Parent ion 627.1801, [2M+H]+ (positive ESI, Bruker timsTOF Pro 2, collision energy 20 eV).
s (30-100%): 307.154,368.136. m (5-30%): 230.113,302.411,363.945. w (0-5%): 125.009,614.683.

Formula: C16H12FN3O3
Precursor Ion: C32H25F2N6O6+
